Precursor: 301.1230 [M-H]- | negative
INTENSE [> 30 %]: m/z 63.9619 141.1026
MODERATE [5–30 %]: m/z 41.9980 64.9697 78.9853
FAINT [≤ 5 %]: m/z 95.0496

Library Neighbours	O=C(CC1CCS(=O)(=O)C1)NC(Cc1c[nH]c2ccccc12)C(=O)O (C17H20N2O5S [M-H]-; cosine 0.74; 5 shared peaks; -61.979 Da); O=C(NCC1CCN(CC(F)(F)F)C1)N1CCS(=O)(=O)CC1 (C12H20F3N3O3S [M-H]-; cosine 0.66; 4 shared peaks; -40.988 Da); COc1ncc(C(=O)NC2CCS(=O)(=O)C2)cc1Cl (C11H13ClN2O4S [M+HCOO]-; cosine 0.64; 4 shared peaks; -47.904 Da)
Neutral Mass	302.1300
Candidate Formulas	C13H22N2O4S (+0.8 ppm), C12H20FN4O2P (-1.7 ppm), C14H15FN6O (+3.8 ppm), C10H20F2N2O6 (+4.4 ppm), C15H24Cl2N2 (-4.6 ppm); 19 CHNOPSFCl formulas within 5 ppm
Formula	C13H22N2O4S
Precursor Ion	C13H21N2O4S-
Fragments	78.9853 CH3O2S-, 64.9697 HO2S-, 63.9619 O2S-
Smiles	O=C(CC1CCS(=O)(=O)C1)NNC(=O)C1CCCCC1
Name	N'-[2-(1,1-dioxidotetrahydro-3-thienyl)acetyl]cyclohexanecarbohydrazide
Instrument	Orbitrap ID-X
Collision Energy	NCE 60
